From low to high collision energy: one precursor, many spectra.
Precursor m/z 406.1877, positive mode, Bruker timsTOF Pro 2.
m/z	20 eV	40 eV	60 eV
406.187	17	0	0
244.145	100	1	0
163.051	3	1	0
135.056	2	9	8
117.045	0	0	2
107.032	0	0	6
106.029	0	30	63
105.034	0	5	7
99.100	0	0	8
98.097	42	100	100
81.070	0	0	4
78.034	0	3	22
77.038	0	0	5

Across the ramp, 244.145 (C14H18N3O+) is the base peak at the low end and 98.097 (C6H12N+) at the high end.
Which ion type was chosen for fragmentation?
[M+H]+
Main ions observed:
244.145 C14H18N3O+, 106.029 C6H4NO+, 98.097 C6H12N+, 78.034 C5H4N+
Which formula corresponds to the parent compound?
C22H23N5O3
Elucidated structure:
O=C(NCC(=O)N1CCCCCC1c1noc(-c2ccccc2)n1)c1cccnc1
